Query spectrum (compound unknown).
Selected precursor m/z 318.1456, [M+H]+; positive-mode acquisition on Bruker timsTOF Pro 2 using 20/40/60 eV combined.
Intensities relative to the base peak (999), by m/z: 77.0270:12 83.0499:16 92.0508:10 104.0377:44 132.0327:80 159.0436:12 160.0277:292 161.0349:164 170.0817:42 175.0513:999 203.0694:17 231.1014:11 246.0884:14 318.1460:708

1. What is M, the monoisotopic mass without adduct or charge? 317.1376
2. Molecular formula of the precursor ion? C16H20N3O4+
3. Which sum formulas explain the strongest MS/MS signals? 175.0513 C9H7N2O2+, 161.0349 C8H5N2O2+, 160.0277 C8H4N2O2+, 132.0327 C7H4N2O+, 104.0377 C6H4N2+
4. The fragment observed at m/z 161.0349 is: C8H5N2O2+
5. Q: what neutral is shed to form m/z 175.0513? C7H13NO2
6. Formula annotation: C16H19N3O4
7. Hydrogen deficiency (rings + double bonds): 9
8. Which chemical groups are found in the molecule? amide; methoxy; pyridine; morpholine; pyrazole
9. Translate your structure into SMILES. COc1cccn2ncc(C(=O)N3CCOCC34CCOC4)c12
